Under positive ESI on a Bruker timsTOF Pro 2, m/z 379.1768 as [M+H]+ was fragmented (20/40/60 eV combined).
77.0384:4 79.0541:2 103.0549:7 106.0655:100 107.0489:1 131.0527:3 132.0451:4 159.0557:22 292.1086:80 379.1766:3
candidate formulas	C21H22N4O3 (+0.9 ppm), C18H23FN4O4 (-2.1 ppm), C14H30F3N2O2PS (-5.9 ppm); 86 CHNOPSFCl formulas within 10 ppm
formula	C21H22N4O3
neutral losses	C4H9NO (morpholine) to 292.1086
diagnostic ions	77.0384 = phenyl
groups	amide; tertiary amine; benzene ring; morpholine
smiles	O=C(Cc1n[nH]c(=O)c2ccccc12)Nc1ccc(CN2CCOCC2)cc1
